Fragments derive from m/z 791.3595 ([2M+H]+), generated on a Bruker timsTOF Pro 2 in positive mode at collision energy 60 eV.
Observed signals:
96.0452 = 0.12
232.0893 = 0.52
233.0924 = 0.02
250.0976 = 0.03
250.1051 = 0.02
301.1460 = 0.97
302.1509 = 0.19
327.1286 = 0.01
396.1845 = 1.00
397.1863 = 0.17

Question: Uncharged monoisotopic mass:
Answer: 395.1758
Question: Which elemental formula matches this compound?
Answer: C21H22FN5O2
Question: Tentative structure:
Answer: CCCc1nc(C(=O)N2CCC(Oc3cccnc3)C2)nn1-c1ccccc1F
